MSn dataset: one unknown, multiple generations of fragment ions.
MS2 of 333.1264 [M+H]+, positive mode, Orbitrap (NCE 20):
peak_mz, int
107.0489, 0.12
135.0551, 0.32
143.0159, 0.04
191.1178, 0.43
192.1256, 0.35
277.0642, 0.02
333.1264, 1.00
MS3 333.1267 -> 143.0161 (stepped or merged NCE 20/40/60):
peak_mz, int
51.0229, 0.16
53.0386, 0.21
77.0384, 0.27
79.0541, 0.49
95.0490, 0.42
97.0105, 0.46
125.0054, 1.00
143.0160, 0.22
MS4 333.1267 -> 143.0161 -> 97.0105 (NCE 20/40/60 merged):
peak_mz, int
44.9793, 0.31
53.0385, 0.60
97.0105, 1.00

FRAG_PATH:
C17H21N2O3S+ -(C11H14N2O)-> C6H7O2S+ -(CH2O2)-> C5H5S+
Elemental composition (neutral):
C17H20N2O3S
Write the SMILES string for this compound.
CCCCOc1ccc(C=NNS(=O)(=O)c2ccccc2)cc1
Proposed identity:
N'-(4-butoxybenzylidene)benzenesulfonohydrazide
